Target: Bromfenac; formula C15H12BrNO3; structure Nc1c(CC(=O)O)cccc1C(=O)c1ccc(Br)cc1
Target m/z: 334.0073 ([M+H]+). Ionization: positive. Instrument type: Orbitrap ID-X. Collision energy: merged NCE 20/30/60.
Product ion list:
132.0444 : 39 C8H6NO+
150.0550 : 36 C8H8NO2+
180.0810 : 21 C13H10N+
182.9441 : 18 C7H4BrO+
208.0760 : 18 C14H10NO+
209.0837 : 37 C14H11NO+
288.0020 : 100 C14H11BrNO+
315.9969 : 27 C15H11BrNO2+
